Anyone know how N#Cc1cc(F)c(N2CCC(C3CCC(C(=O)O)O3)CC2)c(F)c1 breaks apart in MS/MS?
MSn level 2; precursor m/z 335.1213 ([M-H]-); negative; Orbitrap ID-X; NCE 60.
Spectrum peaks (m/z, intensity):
- Strong (above 30% of base peak): 61.9878	153.0264
- Medium (5-30%): 41.0028	43.0185	72.9926	123.0811	159.0358
- Weak (below 5%): 44.9977	118.0094	133.0202	138.0155	150.0227	151.0307
